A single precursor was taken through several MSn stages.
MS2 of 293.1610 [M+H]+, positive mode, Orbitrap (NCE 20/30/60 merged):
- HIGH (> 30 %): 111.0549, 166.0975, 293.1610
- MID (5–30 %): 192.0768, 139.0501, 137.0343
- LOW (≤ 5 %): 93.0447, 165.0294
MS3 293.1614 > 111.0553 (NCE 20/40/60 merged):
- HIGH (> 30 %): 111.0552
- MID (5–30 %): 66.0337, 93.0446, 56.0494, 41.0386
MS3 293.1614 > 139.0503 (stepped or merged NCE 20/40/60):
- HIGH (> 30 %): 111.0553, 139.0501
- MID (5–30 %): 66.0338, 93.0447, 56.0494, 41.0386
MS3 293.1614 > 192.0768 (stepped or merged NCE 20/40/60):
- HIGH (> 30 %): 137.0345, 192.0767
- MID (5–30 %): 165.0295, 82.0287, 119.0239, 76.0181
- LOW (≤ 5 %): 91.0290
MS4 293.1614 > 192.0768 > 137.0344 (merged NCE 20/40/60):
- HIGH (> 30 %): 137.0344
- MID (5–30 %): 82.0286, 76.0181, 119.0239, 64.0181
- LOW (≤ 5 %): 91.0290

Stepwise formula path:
C14H21N4O3+ -(C9H14N2O2)-> C5H7N2O+
C14H21N4O3+ -(C5H11NO)-> C9H10N3O2+ -(C3H5N)-> C6H5N2O2+
{"formula": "C14H20N4O3", "smiles": "CN(C)C(=O)c1cc(NC(=O)NC2(C)CCOC2)ccn1"}
